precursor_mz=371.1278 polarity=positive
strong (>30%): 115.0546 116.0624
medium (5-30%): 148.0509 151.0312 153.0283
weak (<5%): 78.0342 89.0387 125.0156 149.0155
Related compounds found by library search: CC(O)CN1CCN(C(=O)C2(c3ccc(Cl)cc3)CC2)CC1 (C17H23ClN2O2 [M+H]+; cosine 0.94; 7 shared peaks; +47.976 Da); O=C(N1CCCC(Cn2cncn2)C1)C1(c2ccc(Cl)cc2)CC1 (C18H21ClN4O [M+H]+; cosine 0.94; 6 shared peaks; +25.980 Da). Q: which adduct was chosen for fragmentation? [M+H]+. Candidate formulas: C19H19ClN4O2 (+2.4 ppm), C19H18F4O3 (+3.6 ppm), C25H19FS (+3.7 ppm), C14H24F6S2 (-5.0 ppm), C20H14N6O2 (+7.3 ppm); 120 CHNOPSFCl formulas within 10 ppm. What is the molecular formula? C19H19ClN4O2. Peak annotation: 151.0312 C9H8Cl+, 148.0509 C7H6N3O+, 116.0624 C9H8+, 115.0546 C9H7+, 78.0342 C5H4N+. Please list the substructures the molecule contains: amide; benzene ring; pyridine; aryl chloride. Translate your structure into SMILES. O=C(NCCCn1nc2ccccn2c1=O)C1(c2cccc(Cl)c2)CC1. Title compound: 1-(3-chlorophenyl)-N-(3-{3-oxo-2H,3H-[1,2,4]triazolo[4,3-a]pyridin-2-yl}propyl)cyclopropane-1-carboxamide. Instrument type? Bruker timsTOF Pro 2. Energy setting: 60 eV. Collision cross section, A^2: 191.6.
